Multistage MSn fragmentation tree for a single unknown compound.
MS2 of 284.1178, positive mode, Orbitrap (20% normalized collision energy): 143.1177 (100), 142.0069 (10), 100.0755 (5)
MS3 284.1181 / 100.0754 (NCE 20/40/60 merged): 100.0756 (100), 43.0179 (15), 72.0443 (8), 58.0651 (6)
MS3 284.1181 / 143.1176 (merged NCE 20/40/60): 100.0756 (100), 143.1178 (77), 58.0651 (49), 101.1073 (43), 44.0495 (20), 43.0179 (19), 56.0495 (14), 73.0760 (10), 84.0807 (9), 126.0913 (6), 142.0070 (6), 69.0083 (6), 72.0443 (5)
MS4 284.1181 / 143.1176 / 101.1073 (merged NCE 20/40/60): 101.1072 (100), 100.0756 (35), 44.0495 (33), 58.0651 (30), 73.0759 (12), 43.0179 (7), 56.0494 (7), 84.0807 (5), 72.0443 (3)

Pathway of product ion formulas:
C11H18N5O2S+, minus C6H8N4OS gives C5H10NO+
C11H18N5O2S+, minus C4H3N3OS gives C7H15N2O+, minus C2H2O gives C5H13N2+
adduct	[M+H]+
formula	C11H17N5O2S
smiles	n1nc(NC(=O)N2CCCN(C(C)=O)CC2)sc1C
